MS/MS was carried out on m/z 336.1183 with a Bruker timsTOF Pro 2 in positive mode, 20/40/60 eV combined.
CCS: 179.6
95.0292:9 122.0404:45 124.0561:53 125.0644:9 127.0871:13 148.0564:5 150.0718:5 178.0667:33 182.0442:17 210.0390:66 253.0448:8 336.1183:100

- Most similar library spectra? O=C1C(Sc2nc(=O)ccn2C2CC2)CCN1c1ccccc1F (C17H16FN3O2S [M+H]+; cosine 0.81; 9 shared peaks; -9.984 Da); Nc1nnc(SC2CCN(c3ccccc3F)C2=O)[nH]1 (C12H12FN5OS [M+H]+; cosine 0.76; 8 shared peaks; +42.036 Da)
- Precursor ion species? [M+H]+
- exact_mass_neutral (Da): 335.1104
- State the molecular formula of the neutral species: C16H18FN3O2S
- Identify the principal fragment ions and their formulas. 210.0390 C10H9FNOS+, 124.0561 C7H7FN+, 122.0404 C7H5FN+
- SMILES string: CC(C)(C)c1nnc(SC2CCN(c3ccccc3F)C2=O)o1
